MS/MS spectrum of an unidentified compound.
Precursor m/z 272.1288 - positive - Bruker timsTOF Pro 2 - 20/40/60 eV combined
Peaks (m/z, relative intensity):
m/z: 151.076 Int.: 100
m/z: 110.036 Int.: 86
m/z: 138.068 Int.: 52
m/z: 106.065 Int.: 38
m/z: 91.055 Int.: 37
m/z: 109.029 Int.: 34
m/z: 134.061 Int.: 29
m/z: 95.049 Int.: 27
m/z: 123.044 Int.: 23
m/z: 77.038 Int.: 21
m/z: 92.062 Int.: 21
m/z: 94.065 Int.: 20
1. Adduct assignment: [M+H]+
2. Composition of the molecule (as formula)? C16H17NO3
3. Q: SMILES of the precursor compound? CCOc1ccc(OCC(=O)Nc2ccccc2)cc1
